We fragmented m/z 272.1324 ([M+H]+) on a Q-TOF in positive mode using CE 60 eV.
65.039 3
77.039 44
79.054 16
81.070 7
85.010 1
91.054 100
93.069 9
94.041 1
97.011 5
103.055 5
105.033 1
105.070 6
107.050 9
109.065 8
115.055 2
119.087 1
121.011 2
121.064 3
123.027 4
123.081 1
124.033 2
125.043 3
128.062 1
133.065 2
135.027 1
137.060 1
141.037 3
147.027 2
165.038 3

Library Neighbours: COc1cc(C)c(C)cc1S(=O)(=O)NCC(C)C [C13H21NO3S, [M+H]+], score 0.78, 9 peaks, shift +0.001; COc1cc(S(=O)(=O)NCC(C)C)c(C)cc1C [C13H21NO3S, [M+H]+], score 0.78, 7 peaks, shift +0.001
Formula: C13H21NO3S
Diagnostic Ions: 77.039 = phenyl
Smiles: CCCOc1cc(C)c(C)cc1S(=O)(=O)N(C)C
